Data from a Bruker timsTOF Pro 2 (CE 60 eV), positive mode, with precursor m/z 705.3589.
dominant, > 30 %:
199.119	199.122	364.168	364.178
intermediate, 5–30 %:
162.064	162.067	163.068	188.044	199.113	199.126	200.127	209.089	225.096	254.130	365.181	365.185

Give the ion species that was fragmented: [2M+Na]+. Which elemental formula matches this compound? C18H23N5O2. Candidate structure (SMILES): CC1Cc2ccccc2N1CCNC(=O)NCc1nc(C2CC2)no1.
